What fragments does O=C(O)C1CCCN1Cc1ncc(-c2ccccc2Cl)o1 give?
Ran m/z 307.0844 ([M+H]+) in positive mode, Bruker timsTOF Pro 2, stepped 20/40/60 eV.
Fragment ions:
Abundant (over 30%): 100.077 [C5H10NO+]	128.071 [C6H10NO2+]	137.016	192.021 [C10H7ClNO+]
Less abundant (5 to 30%): 102.047	138.995	261.079 [C14H14ClN2O+]	307.085 [C15H16ClN2O3+]
Ion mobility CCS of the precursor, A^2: 170.1
